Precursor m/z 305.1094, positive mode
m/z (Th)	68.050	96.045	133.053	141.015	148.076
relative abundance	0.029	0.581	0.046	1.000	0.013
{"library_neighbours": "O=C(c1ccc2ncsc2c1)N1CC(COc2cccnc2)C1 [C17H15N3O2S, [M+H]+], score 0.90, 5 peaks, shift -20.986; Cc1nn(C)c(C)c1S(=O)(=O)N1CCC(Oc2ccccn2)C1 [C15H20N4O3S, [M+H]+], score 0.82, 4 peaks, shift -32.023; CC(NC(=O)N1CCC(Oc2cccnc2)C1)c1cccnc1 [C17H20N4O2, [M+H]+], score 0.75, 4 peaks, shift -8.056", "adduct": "[M+H]+", "neutral_mass": "304.1023", "formula": "C16H14F2N2O2", "precursor_ion": "C16H15F2N2O2+", "fragments": "141.015 C7H3F2O+, 133.053 C8H7NO+, 96.045 C5H6NO+", "smiles": "O=C(c1c(F)cccc1F)N1CC(COc2cccnc2)C1", "instrument": "Orbitrap ID-X", "collision_energy": "60% (normalized)"}
